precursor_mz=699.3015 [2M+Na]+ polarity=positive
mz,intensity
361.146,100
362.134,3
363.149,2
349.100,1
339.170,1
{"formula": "C16H20F2N4O2", "instrument": "Bruker timsTOF Pro 2", "collision_energy": "40 eV", "ccs": "251.4"}
